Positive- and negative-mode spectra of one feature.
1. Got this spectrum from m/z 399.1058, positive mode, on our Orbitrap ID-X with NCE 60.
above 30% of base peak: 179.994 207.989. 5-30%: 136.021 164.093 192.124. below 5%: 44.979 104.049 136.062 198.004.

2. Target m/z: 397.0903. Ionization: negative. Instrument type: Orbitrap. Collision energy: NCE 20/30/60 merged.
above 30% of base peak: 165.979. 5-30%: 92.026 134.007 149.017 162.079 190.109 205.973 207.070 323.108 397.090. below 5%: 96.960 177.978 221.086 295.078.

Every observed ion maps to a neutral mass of 398.0985 from 399.1058 as [M+H]+, 398.0976 from 397.0903 as [M-H]-.
1. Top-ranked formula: C18H18N6OS2
2. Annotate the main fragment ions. from the [M-H]- precursor, 205.973 C9H4NOS2-, 190.109 C9H12N5-, 165.979 C7H4NS2-, 162.079 C7H8N5-, 134.007 C7H4NS-
3. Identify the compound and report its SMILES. CCN(CC)c1ncc(C#N)c(NC(=O)CSc2nc3ccccc3s2)n1
